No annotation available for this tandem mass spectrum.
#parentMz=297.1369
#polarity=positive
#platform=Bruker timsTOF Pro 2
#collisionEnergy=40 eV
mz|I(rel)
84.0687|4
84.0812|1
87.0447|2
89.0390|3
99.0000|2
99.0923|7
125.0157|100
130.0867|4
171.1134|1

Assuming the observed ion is [M+H]+, M is 297.1369 - 1.0073 = 296.1296 Da.
Of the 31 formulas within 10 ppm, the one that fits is C15H21ClN2O2 (+1.6 ppm, RDBE 6).
The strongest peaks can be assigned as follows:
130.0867 C6H12NO2+, loss of C9H10ClN
125.0157 C7H6Cl+, loss of C8H16N2O2; chlorobenzyl
99.0923 C5H11N2+, loss of C10H11ClO2
84.0687 C4H8N2+, loss of C11H14ClO2
Substructure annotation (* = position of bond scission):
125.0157 *Cc1ccc(Cl)cc1
84.0687 *N1CCN(*)CC1
Verdict: O=C(O)CCCN1CCN(Cc2ccc(Cl)cc2)CC1 (formula C15H21ClN2O2).
